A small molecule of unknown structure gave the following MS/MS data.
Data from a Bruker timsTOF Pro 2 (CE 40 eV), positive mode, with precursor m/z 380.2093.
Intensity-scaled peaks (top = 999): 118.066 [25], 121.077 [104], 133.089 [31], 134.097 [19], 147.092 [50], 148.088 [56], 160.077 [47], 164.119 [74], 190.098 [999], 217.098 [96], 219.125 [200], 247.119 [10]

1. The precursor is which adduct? [M+H]+
2. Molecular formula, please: C21H25N5O2
3. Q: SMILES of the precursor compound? O=C(NCC(=O)N1CCCc2ccccc21)N1CCN(c2ccccn2)CC1
